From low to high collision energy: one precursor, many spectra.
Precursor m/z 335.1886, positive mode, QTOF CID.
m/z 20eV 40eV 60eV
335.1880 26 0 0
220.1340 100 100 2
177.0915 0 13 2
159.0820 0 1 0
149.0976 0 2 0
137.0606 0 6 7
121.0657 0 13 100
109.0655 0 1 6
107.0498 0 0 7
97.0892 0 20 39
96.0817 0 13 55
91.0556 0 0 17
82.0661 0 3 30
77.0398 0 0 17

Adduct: [M+H]+
Fragments: 220.1340 C13H18NO2+; 177.0915 C11H13O2+; 97.0892 C6H11N+; 96.0817 C6H10N+; 82.0661 C5H8N+
Formula: C17H23FN4O2
Name: 1-{[1-(2-fluoroethyl)-1H-1,2,4-triazol-5-yl]methyl}-4-(4-methoxyphenoxy)piperidine
Smiles: COc1ccc(OC2CCN(Cc3ncnn3CCF)CC2)cc1
